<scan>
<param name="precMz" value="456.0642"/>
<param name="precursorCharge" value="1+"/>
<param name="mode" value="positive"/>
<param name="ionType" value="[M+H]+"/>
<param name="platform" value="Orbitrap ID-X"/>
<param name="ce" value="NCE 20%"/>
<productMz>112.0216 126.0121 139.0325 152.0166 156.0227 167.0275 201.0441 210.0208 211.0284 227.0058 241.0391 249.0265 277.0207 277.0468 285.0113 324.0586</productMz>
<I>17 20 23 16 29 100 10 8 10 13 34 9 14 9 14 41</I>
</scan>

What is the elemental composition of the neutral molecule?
C16H17N5O7S2
Name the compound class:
Organoheterocyclic compounds > Lactams > Beta lactams
Where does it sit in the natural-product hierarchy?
Amino acids and Peptides; β-lactams
What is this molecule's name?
cefotaxime
2D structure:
C1(NC(=O)C(=NOC)c2csc(N)n2)C(=O)N2C(C(=O)O)=C(COC(C)=O)CSC12
